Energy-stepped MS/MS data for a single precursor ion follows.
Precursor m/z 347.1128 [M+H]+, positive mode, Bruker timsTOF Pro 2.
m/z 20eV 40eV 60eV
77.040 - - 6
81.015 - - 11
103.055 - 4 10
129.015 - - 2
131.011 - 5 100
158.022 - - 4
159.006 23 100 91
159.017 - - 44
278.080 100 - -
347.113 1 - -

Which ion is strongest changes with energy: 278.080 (C15H11F3NO+) at the low end, 131.011 (C6H2F3+) at the high end.
fragments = 278.080 C15H11F3NO+; 159.006 C7H2F3O+; 131.011 C6H2F3+
formula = C17H13F3N4O
smiles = c1ccccc1C(Cn1cncn1)NC(=O)c1cc(F)c(F)c(F)c1
name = 3,4,5-trifluoro-N-[1-phenyl-2-(1H-1,2,4-triazol-1-yl)ethyl]benzamide
